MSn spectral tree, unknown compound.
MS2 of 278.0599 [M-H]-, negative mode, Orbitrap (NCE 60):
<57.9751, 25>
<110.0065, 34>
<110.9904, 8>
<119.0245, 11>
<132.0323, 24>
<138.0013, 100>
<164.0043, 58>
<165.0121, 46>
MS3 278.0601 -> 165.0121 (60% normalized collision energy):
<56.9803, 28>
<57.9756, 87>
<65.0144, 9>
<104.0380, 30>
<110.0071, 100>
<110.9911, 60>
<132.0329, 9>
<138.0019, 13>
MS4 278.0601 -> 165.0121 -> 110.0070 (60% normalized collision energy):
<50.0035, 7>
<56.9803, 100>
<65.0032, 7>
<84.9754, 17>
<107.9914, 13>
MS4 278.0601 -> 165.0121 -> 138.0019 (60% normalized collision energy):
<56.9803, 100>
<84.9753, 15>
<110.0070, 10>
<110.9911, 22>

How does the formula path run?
C12H12N3O3S- -(C5H7NO2)-> C7H5N2OS- -(C2HNO)-> C5H4NS-
C12H12N3O3S- -(C5H7NO2)-> C7H5N2OS- -(CHN)-> C6H4NOS-
1. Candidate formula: C12H13N3O3S
2. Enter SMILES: CC(C)NC(=O)Nc1nc2cc3c(cc2s1)OCO3
